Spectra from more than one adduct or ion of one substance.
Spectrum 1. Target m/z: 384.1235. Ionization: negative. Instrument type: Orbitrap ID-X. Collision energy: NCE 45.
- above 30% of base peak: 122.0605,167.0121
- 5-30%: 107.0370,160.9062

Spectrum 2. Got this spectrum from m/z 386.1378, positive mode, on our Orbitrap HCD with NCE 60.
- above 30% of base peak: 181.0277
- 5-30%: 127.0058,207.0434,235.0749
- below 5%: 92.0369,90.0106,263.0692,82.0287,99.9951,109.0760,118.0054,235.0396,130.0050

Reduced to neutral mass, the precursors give 385.1308 from 384.1235 as [M-H]-, 385.1305 from 386.1378 as [M+H]+.
Q: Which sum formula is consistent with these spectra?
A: C19H20ClN5O2
Q: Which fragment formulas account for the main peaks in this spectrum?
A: from the [M+H]+ precursor, 263.0692 C12H12ClN4O+; 235.0749 C11H12ClN4+; 207.0434 C9H8ClN4+; 181.0277 C7H6ClN4+
Q: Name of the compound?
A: 1-{8-CHLORO-[1,2,4]TRIAZOLO[4,3-A]PYRIDIN-3-YL}-N-(3-METHOXYPHENYL)PIPERIDINE-4-CARBOXAMIDE
Q: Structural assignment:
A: COc1cccc(NC(=O)C2CCN(c3nnc4c(Cl)cccn34)CC2)c1
